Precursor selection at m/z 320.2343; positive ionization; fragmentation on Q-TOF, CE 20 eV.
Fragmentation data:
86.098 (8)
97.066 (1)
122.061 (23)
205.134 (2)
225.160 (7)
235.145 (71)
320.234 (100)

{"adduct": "[M+H]+", "neutral_mass": "319.2260", "precursor_ion": "C18H30N3O2+", "fragments": "235.145 C13H19N2O2+; 225.160 C12H21N2O2+; 122.061 C7H8NO+; 86.098 C5H12N+", "neutral_losses": "C5H11N (piperidine) to 235.145", "formula": "C18H29N3O2", "rdbe": "6", "groups": "amide, tertiary amine, piperidine", "smiles": "C1CCCN(C2(CNC(=O)c3ccc(C)n3C)CCOCC2)C1"}
